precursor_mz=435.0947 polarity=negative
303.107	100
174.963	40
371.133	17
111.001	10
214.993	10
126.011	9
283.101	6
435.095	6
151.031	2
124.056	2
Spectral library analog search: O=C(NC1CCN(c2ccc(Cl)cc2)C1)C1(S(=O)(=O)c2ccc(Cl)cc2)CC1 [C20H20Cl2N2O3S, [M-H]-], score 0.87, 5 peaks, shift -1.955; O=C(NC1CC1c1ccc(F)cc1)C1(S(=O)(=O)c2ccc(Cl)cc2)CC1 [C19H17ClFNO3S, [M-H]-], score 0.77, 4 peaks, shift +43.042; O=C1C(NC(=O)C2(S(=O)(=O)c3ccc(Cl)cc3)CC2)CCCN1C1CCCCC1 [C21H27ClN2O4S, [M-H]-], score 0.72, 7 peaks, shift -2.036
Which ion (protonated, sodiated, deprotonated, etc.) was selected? [M-H]-
Assigned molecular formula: C21H22ClFN2O3S
Which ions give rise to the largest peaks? 174.963 C6H4ClO2S-, 111.001 C6H4Cl-
Molecular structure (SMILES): O=C(NC1CCCN(c2ccccc2F)C1)C1(S(=O)(=O)c2ccc(Cl)cc2)CC1
MS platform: Bruker timsTOF Pro 2
Which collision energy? 20/40/60 eV combined
Collision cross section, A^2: 199.2
